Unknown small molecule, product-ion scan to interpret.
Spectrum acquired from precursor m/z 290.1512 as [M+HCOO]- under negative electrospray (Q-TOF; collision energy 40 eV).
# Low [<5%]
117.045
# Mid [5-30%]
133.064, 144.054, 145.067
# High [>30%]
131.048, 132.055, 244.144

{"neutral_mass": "245.1528", "precursor_ion": "C15H20N3O3-", "fragments": "244.144 C14H18N3O-; 132.055 C7H6N3-; 117.045 C7H5N2-", "neutral_losses": "CH2O2 (formic acid from the adduct) to 244.144", "formula": "C14H19N3O", "rdbe": "7", "groups": "benzene ring; imidazole", "smiles": "CC1OCCC1CCNc1nc2ccccc2[nH]1"}
